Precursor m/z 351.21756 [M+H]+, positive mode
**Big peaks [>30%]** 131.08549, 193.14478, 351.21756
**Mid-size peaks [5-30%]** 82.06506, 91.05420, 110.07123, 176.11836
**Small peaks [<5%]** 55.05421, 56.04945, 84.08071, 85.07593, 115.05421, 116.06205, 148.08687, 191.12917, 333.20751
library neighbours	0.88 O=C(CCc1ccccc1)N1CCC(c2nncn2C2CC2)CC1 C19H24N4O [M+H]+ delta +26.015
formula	C21H26N4O
diagnostic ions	91.05420 = benzyl/tropylium
smiles	O=C(Cc1ccc2c(c1)CCC2)N1CCC(c2nnc3n2CCC3)CC1
instrument	Orbitrap ID-X, MSn scans merged into one pseudo-MS2
collision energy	merged NCE 15/20/40/45/60
